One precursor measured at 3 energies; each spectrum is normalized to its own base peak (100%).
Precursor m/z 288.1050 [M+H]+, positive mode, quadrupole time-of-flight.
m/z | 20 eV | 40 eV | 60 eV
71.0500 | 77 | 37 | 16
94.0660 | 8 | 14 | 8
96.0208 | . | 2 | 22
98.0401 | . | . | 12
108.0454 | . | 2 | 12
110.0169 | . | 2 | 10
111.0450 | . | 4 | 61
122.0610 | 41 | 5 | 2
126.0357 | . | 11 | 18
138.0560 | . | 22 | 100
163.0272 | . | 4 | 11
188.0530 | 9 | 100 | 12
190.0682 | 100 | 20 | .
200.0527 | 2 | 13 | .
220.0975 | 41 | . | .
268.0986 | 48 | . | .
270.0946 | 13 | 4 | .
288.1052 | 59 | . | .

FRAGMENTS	270.0946 C13H14F2NO3+; 268.0986 C13H15FNO4+; 200.0527 C9H8F2NO2+; 190.0682 C8H10F2NO2+; 188.0530 C8H8F2NO2+; 96.0208 C5H4O2+; 71.0500 C4H7O+
FORMULA	C13H15F2NO4
SMILES	COc1ccc(NC(=O)C2CCCO2)cc1OC(F)F
